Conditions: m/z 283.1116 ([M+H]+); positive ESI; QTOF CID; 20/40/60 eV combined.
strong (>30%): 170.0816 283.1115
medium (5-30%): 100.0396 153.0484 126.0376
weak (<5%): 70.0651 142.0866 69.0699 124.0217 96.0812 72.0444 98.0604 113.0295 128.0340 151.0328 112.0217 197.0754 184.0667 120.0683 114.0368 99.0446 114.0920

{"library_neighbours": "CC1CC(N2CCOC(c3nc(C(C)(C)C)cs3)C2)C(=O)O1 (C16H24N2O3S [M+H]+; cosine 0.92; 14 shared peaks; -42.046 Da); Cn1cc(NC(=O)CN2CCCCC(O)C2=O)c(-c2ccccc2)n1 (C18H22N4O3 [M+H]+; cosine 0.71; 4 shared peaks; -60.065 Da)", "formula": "C13H18N2O3S", "fragments": "170.0816 C8H12NO3+; 153.0484 C7H9N2S+; 126.0376 C6H8NS+; 100.0396 C4H6NO2+; 70.0651 C4H8N+", "smiles": "Cc1csc(C2CN(C3CC(C)OC3=O)CCO2)n1"}
